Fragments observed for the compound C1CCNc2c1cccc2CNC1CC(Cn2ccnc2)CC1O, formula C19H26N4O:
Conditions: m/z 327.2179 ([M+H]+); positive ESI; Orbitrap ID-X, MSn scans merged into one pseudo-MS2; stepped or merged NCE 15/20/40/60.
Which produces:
65.039 <0.02> = C5H5+
69.045 <0.03> = C3H5N2+
77.039 <0.03> = C6H5+
91.054 <0.08> = C7H7+
95.049 <0.04> = C6H7O+
103.054 <0.07> = C8H7+
117.057 <0.03> = C8H7N+
130.065 <0.38> = C9H8N+
131.073 <0.34> = C9H9N+
146.096 <1.00> = C10H12N+
182.129 <0.09> = C9H16N3O+
327.218 <0.04> = C19H27N4O+
